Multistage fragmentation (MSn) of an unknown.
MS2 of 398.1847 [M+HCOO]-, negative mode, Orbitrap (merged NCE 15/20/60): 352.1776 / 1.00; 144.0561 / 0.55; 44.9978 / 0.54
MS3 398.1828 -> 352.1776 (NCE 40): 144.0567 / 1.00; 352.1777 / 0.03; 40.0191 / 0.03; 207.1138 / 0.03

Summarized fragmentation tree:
C20H24N5O4- -(CH2O2)-> C19H22N5O2-
Q: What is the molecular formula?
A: C19H23N5O2
Q: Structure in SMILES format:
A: O=C(NC1CCN(C2CCCCC2)C1=O)c1ccnc(-c2ncc[nH]2)c1
